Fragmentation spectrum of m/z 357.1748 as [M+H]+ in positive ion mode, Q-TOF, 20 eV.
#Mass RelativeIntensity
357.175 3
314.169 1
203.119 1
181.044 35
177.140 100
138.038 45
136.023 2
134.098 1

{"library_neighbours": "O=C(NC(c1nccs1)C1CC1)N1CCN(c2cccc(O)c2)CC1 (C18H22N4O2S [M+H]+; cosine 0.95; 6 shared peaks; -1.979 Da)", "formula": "C19H24N4OS", "fragments": "181.044 C8H9N2OS+; 177.140 C11H17N2+; 138.038 C7H8NS+", "rdbe": "10", "smiles": "Cc1cccc(N2CCN(C(=O)NC(c3nccs3)C3CC3)CC2)c1", "name": "N-[cyclopropyl(1,3-thiazol-2-yl)methyl]-4-(3-methylphenyl)piperazine-1-carboxamide"}
